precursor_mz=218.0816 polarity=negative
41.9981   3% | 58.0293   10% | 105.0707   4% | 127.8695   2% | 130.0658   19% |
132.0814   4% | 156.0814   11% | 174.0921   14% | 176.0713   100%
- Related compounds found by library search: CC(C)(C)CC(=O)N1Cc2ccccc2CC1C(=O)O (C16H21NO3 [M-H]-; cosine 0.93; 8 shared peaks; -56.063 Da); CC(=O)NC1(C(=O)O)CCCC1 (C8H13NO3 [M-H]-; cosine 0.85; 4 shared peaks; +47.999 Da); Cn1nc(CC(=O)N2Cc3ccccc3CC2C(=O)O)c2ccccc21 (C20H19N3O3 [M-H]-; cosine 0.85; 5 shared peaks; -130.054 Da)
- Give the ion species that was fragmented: [M-H]-
- Top-ranked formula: C12H13NO3
- Interpreted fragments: 176.0713 C10H10NO2-, 174.0921 C11H12NO-, 156.0814 C11H10N-, 132.0814 C9H10N-, 130.0658 C9H8N-, 105.0707 C8H9-, 58.0293 C2H4NO-
- Neutral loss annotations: C2H2O (ketene) to 176.0713, CO2 (carbon dioxide) to 174.0921
- Identify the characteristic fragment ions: 41.9981 = cyanate
- Substructures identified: carboxylic acid; amide; benzene ring
- Report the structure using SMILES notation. CC(=O)N1Cc2ccccc2CC1C(=O)O
- MS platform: Orbitrap ID-X
- Energy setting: NCE 30%
